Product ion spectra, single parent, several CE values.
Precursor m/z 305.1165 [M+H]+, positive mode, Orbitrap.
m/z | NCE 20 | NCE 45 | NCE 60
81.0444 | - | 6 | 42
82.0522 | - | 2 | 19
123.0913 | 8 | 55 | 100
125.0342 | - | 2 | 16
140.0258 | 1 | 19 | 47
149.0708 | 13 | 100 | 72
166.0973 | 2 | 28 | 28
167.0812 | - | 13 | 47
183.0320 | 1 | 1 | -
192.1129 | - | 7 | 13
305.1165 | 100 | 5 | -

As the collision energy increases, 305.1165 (C15H18ClN4O+) gives way to 123.0913 (C7H11N2+) as the dominant ion.
formula: C15H17ClN4O
smiles: N(C(=O)c1cnc2n1CCCC2)C(C)c1ccc(Cl)cn1
